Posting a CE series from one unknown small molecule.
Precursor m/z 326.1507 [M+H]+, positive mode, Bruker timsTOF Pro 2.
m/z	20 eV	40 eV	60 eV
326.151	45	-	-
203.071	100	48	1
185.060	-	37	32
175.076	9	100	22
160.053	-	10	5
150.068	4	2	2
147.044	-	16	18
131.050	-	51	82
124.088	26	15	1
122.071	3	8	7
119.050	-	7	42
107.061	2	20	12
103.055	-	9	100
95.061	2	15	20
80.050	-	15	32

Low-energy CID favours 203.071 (C12H11O3+), whereas high-energy CID favours 103.055 (C8H7+).
1. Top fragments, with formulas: 203.071 C12H11O3+, 185.060 C12H9O2+, 175.076 C11H11O2+, 160.053 C8H6N3O+, 147.044 C9H7O2+, 131.050 C9H7O+, 124.088 C6H10N3+, 119.050 C8H7O+
2. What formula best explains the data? C18H19N3O3
3. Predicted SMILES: O=C(C1CC1c1ccc2c(c1)OCCO2)N1CCc2[nH]ncc2C1
4. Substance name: 5-[2-(2,3-dihydro-1,4-benzodioxin-6-yl)cyclopropanecarbonyl]-1H,4H,5H,6H,7H-pyrazolo[4,3-c]pyridine
